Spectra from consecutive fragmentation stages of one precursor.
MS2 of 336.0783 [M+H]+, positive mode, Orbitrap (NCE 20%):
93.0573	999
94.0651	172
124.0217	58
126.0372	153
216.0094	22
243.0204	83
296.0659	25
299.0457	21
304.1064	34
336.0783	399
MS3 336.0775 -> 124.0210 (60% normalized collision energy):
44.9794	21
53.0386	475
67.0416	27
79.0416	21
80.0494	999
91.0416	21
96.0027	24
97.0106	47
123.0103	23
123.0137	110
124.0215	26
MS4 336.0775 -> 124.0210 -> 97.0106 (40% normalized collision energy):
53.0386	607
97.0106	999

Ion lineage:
C16H13F3N3S+ -(C10H7F3N2)-> C6H6NS+ -(CHN)-> C5H5S+
Q: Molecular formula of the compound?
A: C16H12F3N3S
Q: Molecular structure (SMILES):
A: N#CC(=C(N)Sc1ccc(N)cc1)c1ccccc1C(F)(F)F
